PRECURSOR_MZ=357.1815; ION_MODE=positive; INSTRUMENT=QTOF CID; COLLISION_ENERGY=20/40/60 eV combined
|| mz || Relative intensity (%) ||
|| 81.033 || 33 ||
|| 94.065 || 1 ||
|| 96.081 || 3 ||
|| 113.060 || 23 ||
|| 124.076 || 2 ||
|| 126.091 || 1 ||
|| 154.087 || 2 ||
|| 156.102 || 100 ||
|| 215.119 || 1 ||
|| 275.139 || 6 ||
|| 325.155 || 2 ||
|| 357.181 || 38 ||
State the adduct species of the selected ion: [M+H]+. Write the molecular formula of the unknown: C20H24N2O4. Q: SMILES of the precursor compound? COC(=O)C1CCN(CC(=O)N(Cc2ccco2)c2ccccc2)CC1.
